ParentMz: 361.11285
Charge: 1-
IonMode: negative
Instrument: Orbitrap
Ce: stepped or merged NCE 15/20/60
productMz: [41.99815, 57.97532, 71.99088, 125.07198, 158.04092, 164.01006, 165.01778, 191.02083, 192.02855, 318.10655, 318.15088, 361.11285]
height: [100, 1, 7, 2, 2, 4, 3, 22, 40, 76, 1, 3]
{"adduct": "[M-H]-", "formula": "C17H19FN4O2S", "diagnostic_ions": "41.99815 = cyanate", "rdbe": "10", "class": "Organoheterocyclic compounds > Thiophenes > Thiophene carboxylic acids and derivatives", "groups": "amide, secondary amine, urea, benzene ring, piperidine, thiophene, aryl fluoride", "smiles": "NC(=O)Nc1cc(-c2cccc(F)c2)sc1C(=O)NC1CCCNC1"}
